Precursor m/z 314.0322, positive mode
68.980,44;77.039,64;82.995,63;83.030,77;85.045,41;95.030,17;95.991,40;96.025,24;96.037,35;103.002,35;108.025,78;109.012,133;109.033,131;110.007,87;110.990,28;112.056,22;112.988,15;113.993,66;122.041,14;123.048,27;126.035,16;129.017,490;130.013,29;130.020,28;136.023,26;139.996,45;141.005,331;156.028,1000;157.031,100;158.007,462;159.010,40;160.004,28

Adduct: [M+H]+
Formula: C13H12FNO3S2
Precursor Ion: C13H13FNO3S2+
Fragments: 158.007 C6H5FNOS+; 156.028 C7H7FNS+; 129.017 C6H6FS+; 113.993 C5H3FS+; 108.025 C6H3FN+
Rdbe: 8
Smiles: CS(=O)c1ccc(NS(=O)(=O)c2ccccc2)cc1F
Name: N-(3-fluoro-4-methanesulfinylphenyl)benzenesulfonamide
Instrument: Bruker timsTOF Pro 2
Collision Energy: 60 eV
Ccs: 171.2
